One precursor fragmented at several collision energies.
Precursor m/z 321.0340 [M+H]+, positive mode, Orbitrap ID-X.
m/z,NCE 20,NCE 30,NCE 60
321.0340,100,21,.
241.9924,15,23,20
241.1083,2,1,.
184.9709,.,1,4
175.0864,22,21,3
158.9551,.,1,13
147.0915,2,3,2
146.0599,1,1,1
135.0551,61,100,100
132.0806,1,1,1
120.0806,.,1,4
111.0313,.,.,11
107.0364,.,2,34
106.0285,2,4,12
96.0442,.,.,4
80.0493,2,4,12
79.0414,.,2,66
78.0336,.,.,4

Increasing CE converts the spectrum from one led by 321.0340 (C13H14BrN4O+) to one led by 135.0551 (C7H7N2O+).
Annotate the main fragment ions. 241.9924 C8H9BrN3O+; 175.0864 C10H11N2O+; 158.9551 C4H4BrN2+; 135.0551 C7H7N2O+; 107.0364 C6H5NO+; 106.0285 C6H4NO+; 80.0493 C5H6N+; 79.0414 C5H5N+
Empirical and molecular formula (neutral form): C13H13BrN4O
Predicted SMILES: C(C1CN(C(=O)c2ccncc2)C1)n1cc(Br)cn1
